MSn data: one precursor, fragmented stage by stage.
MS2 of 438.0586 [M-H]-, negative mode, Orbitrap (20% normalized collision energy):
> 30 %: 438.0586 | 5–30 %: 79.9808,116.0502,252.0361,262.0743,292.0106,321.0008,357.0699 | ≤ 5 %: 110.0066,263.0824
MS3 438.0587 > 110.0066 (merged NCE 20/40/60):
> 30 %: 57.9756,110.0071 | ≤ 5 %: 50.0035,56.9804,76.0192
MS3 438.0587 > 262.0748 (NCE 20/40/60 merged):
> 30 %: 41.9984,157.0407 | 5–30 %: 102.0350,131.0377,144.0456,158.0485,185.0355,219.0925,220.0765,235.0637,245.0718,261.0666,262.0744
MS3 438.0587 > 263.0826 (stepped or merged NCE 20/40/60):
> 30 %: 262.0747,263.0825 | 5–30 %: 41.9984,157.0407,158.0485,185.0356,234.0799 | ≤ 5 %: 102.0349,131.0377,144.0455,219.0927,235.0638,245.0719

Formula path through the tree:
C21H16N3O4S2- -(C16H12N2O4S)-> C5H4NS-
C21H16N3O4S2- -(C5H6NO2S2)-> C16H10N2O2-
C21H16N3O4S2- -(C5H5NO2S2)-> C16H11N2O2-
- Top-ranked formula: C21H17N3O4S2
- Output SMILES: c1cc(S(N)(=O)=O)sc1CNC(=O)c1ccccc1-c1ncc(-c2ccccc2)o1
